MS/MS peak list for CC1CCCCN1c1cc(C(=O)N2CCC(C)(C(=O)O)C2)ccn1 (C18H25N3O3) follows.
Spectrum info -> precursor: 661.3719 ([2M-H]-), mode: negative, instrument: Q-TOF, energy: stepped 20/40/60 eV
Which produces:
strong (>30%): 330.1824 [C18H24N3O3-]
medium (5-30%): 286.1924 [C17H24N3O-]
weak (<5%): 175.1239 [C11H15N2-]
Collision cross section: 264.1
